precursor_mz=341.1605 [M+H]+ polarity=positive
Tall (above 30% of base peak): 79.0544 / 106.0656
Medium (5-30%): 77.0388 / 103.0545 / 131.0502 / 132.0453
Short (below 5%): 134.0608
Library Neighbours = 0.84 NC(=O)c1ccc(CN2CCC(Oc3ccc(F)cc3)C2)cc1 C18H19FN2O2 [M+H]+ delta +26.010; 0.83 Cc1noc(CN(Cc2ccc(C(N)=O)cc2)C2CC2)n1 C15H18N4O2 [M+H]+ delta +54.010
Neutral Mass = 340.1535
Candidate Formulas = C18H20N4O3 (-0.9 ppm), C12H21N8O2P (+2.1 ppm), C11H26ClN6O2P (-3.3 ppm), C11H25N4O6P (+6.0 ppm), C15H30Cl2N2S (+7.5 ppm); 49 CHNOPSFCl formulas within 10 ppm
Formula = C18H20N4O3
Diagnostic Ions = 77.0388 = phenyl
Groups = amide, urea, benzene ring
Smiles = NC(=O)NC(CC(=O)NC(C(N)=O)c1ccccc1)c1ccccc1
Instrument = Bruker timsTOF Pro 2
Collision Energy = 60 eV
Ccs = 184.7
